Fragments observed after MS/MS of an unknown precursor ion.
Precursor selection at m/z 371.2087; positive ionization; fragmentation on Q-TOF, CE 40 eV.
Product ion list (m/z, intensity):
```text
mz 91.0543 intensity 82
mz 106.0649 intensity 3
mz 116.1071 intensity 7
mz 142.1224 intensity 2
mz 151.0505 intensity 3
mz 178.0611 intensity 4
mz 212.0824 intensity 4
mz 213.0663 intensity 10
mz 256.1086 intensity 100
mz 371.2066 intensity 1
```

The [M+H]+ assignment implies a neutral mass of 371.2087 - 1.0073 = 370.2014 Da.
My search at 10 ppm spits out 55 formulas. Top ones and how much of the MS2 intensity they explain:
C13H26N10OS +0.7 ppm, 98%
C18H31N2O4P -1.9 ppm, 95%
C19H31ClN2O3 -2.4 ppm, 95%
C20H26N4O3 +2.5 ppm, 100%
C15H27ClN8O +4.8 ppm, 98%
In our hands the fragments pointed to C20H26N4O3: +2.5 ppm, RDBE 10.
Proposed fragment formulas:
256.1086 C14H14N3O2+, loss of C6H13NO
213.0663 C12H9N2O2+, loss of C8H18N2O
212.0824 C12H10N3O+, loss of C8H17NO2
178.0611 C8H8N3O2+, loss of C12H19NO
116.1071 C6H14NO+, loss of C14H13N3O2
91.0543 C7H7+, loss of C13H20N4O3; benzyl/tropylium
These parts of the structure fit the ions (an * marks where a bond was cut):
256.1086 *CCNC(=O)c1ccc(=O)n(Cc2ccccc2)n1
213.0663 *C(=O)c1ccc(=O)n(Cc2ccccc2)n1
178.0611 *CCNC(=O)c1ccc(=O)n(C*)n1
116.1071 *N1CCOC(C)(C)C1
Assigned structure CC1(C)CN(CCNC(=O)c2ccc(=O)n(Cc3ccccc3)n2)CCO1; molecular formula C20H26N4O3.
